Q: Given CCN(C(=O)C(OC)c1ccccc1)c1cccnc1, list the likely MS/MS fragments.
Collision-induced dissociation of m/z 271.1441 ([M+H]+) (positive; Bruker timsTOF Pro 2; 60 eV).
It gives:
          MZ    Intensity
    181.0772            3
    167.0736            3
    123.0923            4
    121.0654           43
    107.0611           16
    105.0342           59
     93.0707            7
     91.0550           94
     80.0503            4
     79.0426            3
     77.0394          100
